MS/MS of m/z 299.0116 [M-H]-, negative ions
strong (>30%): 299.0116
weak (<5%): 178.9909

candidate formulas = C16H9ClO4 (-0.2 ppm), C9H9ClN6O2S (-2.5 ppm), C17H4F4O (-3.2 ppm), C17H10ClFS (+4.3 ppm), C12H10F2N2OS2 (-4.6 ppm); 37 CHNOPSFCl formulas within 5 ppm
formula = C16H9ClO4
precursor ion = C16H8ClO4-
smiles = O=C(c1ccccc1Cl)c1c(O)c2ccccc2oc1=O
instrument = Orbitrap ID-X
collision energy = NCE 20%
